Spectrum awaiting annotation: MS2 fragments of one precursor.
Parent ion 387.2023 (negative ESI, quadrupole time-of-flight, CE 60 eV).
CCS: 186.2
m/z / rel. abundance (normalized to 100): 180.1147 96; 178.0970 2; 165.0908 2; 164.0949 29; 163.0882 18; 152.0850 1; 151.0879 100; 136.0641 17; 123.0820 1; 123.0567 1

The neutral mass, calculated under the [M-H]- assumption, is 387.2023 + 1.0073 = 388.2096 Da.
Exam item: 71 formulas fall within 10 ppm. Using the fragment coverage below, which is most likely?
C13H25FN10O3 +0.2 ppm, 100%
C14H29N8O3P -1.2 ppm, 100%
C18H27F3N4O2 +2.5 ppm, 100%
C16H24N10O2 +3.1 ppm, 100%
C20H28N4O4 -3.8 ppm, 100%
The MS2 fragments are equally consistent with C18H27F3N4O2 and with C16H24N10O2; C18H27F3N4O2 is the formula (+2.5 ppm, RDBE 6).
Major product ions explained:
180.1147 C9H14N3O-, loss of C9H12F3NO
164.0949 C9H12N2O-, loss of C9H14F3N2O
163.0882 C9H11N2O-, loss of C9H15F3N2O
151.0879 C8H11N2O-, loss of C10H15F3N2O
136.0641 C7H8N2O-, loss of C11H18F3N2O
Which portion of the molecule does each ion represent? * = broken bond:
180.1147 *NCc1c(CC)c(CC)n[nH]c1=O
164.0949 *Cc1c(CC)c(CC)n[nH]c1=O
163.0882 *Cc1c(CC)c(CC)n[nH]c1=O
151.0879 *c1c(CC)c(CC)n[nH]c1=O
Compound: CCc1n[nH]c(=O)c(CNC(=O)NC(C2CCCCC2)C(F)(F)F)c1CC; Formula: C18H27F3N4O2
This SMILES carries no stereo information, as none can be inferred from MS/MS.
